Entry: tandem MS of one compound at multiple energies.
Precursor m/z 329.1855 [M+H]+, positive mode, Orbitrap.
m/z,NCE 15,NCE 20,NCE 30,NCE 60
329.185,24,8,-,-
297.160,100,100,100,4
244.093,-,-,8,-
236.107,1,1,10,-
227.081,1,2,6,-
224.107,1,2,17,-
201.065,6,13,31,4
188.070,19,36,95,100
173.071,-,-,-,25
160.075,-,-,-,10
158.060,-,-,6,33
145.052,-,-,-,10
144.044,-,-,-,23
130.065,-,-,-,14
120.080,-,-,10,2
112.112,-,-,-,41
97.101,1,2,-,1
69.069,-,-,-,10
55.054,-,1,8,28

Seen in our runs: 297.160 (C18H21N2O2+) tops the low-energy scan, 188.070 (C11H10NO2+) tops the high-energy scan.
- Annotate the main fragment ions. 297.160 C18H21N2O2+; 236.107 C16H14NO+; 224.107 C15H14NO+; 201.065 C11H9N2O2+; 188.070 C11H10NO2+; 173.071 C10H9N2O+; 158.060 C10H8NO+; 144.044 C9H6NO+
- What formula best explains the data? C19H24N2O3
- Which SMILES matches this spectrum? COC(=O)c1cn(CC(=O)N2C(C)CCCC2C)c2ccccc12
